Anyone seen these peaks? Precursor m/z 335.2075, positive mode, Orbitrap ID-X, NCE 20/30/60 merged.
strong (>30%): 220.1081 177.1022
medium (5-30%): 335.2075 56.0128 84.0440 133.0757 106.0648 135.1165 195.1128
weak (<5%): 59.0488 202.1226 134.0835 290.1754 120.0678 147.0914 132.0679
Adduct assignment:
[M+H]+
What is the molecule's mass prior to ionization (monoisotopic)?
334.2005
Formula:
C17H26N4O3
Q: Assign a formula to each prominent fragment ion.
220.1081 C11H14N3O2+; 177.1022 C10H13N2O+; 134.0835 C8H10N2+; 133.0757 C8H9N2+; 106.0648 C7H8N+; 84.0440 C4H6NO+; 59.0488 C3H7O+; 56.0128 C2H2NO+
Write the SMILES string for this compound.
CC1CN(C(=O)NCc2cccc(N3CCOCC3)n2)C(C)CO1
